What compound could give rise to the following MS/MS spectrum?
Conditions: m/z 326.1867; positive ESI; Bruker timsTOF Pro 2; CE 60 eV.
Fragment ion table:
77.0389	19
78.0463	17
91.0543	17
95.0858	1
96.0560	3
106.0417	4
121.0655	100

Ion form [M+H]+; neutral M computed as 326.1867 - 1.0073 = 325.1794.
Accurate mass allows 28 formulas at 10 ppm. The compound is C19H23N3O2 (+1.2 ppm, 10 rings plus double bonds).
Identify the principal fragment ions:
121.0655 C8H9O+, loss of C11H15N3O; methoxybenzyl
106.0417 C5H4N3+, loss of C14H20O2
91.0543 C7H7+, loss of C12H17N3O2; benzyl/tropylium
78.0463 C6H6+, loss of C13H18N3O2
77.0389 C6H5+, loss of C13H19N3O2; phenyl
Structure: c1cnn(Cc2ccc(OC)cc2)c1NC(=O)C1CC2CCC1C2 (C19H23N3O2).
